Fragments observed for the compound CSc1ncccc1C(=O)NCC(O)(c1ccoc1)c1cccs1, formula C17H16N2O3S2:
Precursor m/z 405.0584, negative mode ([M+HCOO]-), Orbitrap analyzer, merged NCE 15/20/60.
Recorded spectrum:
M/Z                   Relative intensity    ion
-----------------------------------------------------------------
41.9980               5                     CNO-
44.9977               7
46.9956               14                    CH3S-
61.9877               3
68.9976               2
82.9955               12                    C4H3S-
94.0292               5                     C5H4NO-
122.0241              5                     C6H4NO2-
123.0319              3
124.0220              7                     C6H6NS-
133.0400              4                     C7H5N2O-
145.0400              4
150.0188              6                     C7H4NO3-
171.0555              7
183.0555              4                     C11H7N2O-
185.0347              3
199.0503              18                    C11H7N2O2-
227.0452              42                    C12H7N2O3-
275.0485              100                   C13H11N2O3S-
359.0519              99                    C17H15N2O3S2-
